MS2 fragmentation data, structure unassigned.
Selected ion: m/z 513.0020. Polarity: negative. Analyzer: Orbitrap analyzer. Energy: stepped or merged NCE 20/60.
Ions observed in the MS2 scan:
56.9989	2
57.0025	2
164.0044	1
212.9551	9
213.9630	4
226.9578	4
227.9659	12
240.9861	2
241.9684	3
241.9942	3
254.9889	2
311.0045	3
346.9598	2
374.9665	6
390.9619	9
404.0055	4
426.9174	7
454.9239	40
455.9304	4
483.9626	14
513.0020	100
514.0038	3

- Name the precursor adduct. [M-H]-
- Exact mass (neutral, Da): 514.0109
- Deduce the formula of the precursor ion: C18H17N4O6S4-
- Fragment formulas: 483.9626 C16H12N4O6S4-; 454.9239 C14H7N4O6S4-; 213.9630 C7H4NO3S2-
- Note: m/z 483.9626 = C16H12N4O6S4-
- Neutral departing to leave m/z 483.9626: C2H5
- Formula: C18H18N4O6S4
- What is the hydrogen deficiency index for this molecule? 12
- Compound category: Organoheterocyclic compounds / Benzothiazoles
- Can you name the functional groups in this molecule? sulfonic acid; benzene ring; thiazole
- Proposed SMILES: CCn1c(=NN=c2sc3cc(S(=O)(=O)O)ccc3n2CC)sc2cc(S(=O)(=O)O)ccc21
- Assigned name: ABTS
